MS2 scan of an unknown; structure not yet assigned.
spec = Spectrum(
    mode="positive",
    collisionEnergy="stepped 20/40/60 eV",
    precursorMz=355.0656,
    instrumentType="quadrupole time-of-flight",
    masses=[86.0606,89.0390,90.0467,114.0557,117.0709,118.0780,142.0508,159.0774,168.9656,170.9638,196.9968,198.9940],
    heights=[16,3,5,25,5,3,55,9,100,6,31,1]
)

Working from [M+H]+: M = 355.0656 - 1.0073 = 354.0583 Da.
Elemental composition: C15H19BrN2O3, +1.2 ppm, RDBE 7.
Fragment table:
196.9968 C9H10Br+, loss of C6H10N2O3
159.0774 C6H11N2O3+, loss of C9H9Br
142.0508 C6H8NO3+, loss of C9H12BrN
114.0557 C5H8NO2+, loss of C10H12BrNO
86.0606 C4H8NO+, loss of C11H12BrNO2
Everything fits N-[2-(2-bromophenyl)propan-2-yl]-2-(3-oxomorpholin-4-yl)acetamide, C15H19BrN2O3, SMILES C1(=O)COCCN1CC(=O)NC(C)(C)c1ccccc1Br.
